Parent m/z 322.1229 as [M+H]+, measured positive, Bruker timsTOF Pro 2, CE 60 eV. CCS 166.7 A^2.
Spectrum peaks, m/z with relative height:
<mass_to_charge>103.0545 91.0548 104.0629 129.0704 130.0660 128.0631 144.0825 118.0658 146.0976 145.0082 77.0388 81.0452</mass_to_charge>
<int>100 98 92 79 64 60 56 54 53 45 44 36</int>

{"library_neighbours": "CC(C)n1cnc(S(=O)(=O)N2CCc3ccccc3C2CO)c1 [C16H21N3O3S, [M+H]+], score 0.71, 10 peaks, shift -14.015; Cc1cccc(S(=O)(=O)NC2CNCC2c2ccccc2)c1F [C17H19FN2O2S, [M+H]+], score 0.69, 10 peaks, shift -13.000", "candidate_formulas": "C20H16FNO2 (-2.8 ppm), C15H19N3O3S (+2.8 ppm), C13H16FN7S (-4.9 ppm), C7H18ClF2N7O3 (+8.9 ppm); 53 CHNOPSFCl formulas within 10 ppm", "formula": "C15H19N3O3S", "fragments": "130.0660 C9H8N+; 129.0704 C10H9+; 104.0629 C8H8+; 103.0545 C8H7+; 91.0548 C7H7+", "diagnostic_ions": "91.0548 = benzyl/tropylium, 77.0388 = phenyl", "smiles": "CC1COC(c2ccccc2)CN1S(=O)(=O)c1cnn(C)c1"}
